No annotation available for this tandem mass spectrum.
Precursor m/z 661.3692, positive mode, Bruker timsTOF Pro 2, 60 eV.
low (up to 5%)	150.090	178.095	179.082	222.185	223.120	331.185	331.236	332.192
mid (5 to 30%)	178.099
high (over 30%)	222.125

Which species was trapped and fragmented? [2M+H]+
Which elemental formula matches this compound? C16H22N6O2
Which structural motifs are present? amide; pyrazole
Candidate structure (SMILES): CC1Cc2c(C(=O)NCCn3cnnc3C3CC3)n[nH]c2C(C)O1
